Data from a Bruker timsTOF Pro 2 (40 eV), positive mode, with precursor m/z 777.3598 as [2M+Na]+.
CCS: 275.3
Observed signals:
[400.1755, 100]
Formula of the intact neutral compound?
C21H23N5O2
Main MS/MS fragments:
400.1755 C21H23N5NaO2+
